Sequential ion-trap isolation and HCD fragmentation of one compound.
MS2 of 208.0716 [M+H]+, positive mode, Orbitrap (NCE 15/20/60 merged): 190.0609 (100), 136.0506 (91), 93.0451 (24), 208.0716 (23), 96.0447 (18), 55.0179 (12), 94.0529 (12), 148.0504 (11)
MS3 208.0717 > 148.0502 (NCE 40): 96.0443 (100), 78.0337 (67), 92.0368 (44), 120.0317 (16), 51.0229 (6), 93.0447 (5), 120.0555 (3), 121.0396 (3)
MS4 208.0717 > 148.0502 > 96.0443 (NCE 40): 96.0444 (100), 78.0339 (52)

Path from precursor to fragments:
C9H10N3O3+ -(C2H4O2)-> C7H6N3O+ -(C2N2)-> C5H6NO+
1. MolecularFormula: C9H9N3O3
2. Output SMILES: O=C(O)CCn1nc2ccccn2c1=O
